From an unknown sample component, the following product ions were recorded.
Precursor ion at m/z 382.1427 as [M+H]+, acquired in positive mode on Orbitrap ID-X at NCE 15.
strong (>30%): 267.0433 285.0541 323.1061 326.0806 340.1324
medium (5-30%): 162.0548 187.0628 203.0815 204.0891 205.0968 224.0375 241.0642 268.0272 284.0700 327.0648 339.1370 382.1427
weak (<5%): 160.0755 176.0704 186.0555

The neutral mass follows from [M+H]+ as 382.1427 - 1.0073 = 381.1354 Da.
Taking C17H23N3O5S from the 56 candidates at 5 ppm (-1.1 ppm error, RDBE 8).
Key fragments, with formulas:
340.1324 C15H22N3O4S+, loss of ketene (C2H2O)
326.0806 C13H16N3O5S+, loss of butene (C4H8)
323.1061 C15H19N2O4S+, loss of C2H5NO
284.0700 C11H14N3O4S+, loss of C6H10O
267.0433 C11H11N2O4S+, loss of C6H13NO
204.0891 C11H12N2O2+, loss of C6H12NO3S
203.0815 C11H11N2O2+, loss of C6H13NO3S
Fragments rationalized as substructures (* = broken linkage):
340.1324 *Nc1onc(C)c1-c1ccc(OC)c(S(=O)(=O)NC(C)(C)C)c1
326.0806 *NS(=O)(=O)c1cc(-c2c(C)noc2NC(C)=O)ccc1OC
323.1061 *c1onc(C)c1-c1ccc(OC)c(S(=O)(=O)NC(C)(C)C)c1
284.0700 *Nc1onc(C)c1-c1ccc(OC)c(S(=O)(=O)N*)c1
The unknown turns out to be N-{4-[3-(TERT-BUTYLSULFAMOYL)-4-METHOXYPHENYL]-3-METHYL-1,2-OXAZOL-5-YL}ACETAMIDE; its formula is C17H23N3O5S and its SMILES is N(C(C)(C)C)S(=O)(=O)c1cc(-c2c(C)noc2NC(C)=O)ccc1OC.
